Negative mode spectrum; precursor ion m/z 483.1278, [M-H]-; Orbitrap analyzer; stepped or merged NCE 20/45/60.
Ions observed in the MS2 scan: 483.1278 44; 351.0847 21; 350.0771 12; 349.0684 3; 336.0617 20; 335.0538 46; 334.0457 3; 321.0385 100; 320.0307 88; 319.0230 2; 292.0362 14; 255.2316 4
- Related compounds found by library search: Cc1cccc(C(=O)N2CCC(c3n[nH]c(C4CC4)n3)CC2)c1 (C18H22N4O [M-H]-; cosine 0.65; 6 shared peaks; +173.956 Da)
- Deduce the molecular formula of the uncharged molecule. C25H24O10
- Product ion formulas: 351.0847 C20H15O6-; 350.0771 C20H14O6-; 336.0617 C19H12O6-; 335.0538 C19H11O6-; 334.0457 C19H10O6-; 321.0385 C18H9O6-; 292.0362 C17H8O5-
- Unsaturation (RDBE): 14
- Likely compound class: Carbohydrates and carbohydrate conjugates
- Can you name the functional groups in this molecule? phenol, alcohol, methoxy, benzene ring, furan
- Annotation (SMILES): COc1c(-c2ccc(O)cc2)cc(OC)c2c1oc1cc(O)c(OC3OC(CO)C(O)C3O)cc12
